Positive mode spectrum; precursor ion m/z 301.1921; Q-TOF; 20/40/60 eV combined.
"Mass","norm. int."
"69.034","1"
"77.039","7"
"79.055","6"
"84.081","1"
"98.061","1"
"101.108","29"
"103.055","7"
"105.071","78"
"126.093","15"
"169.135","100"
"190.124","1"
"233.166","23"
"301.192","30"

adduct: [M+H]+
formula: C18H24N2O2
fragments: 169.135 C9H17N2O+, 105.071 C8H9+, 101.108 C5H13N2+
diagnostic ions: 77.039 = phenyl
rdbe: 8
groups: amide, benzene ring
smiles: CC(C(=O)N1CCCN(C(=O)C2CC2)CC1)c1ccccc1
